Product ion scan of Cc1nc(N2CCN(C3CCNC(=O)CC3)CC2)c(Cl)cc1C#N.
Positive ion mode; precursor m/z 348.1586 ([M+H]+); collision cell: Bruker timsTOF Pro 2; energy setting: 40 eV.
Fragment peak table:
	112.076 100 [C6H10NO+]
	194.049 79 [C9H9ClN3+]
	237.091 21 [C11H14ClN4+]
	220.065 12 [C11H11ClN3+]
	94.066 8 [C6H8N+]
	126.092 6 [C7H12NO+]
	319.133 5 [C16H20ClN4O+]
	83.049 3 [C5H7O+]
	167.037 3 [C8H8ClN2+]
	81.034 3 [C5H5O+]
	138.092 3 [C8H12NO+]
	95.049 2 [C6H7O+]
